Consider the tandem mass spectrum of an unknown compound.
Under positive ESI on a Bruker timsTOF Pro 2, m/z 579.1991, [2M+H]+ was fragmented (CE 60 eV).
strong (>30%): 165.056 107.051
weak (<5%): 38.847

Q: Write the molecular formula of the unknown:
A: C15H15NO5
Q: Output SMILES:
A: CN(Cc1ccc(OCC(=O)O)cc1)C(=O)c1ccoc1
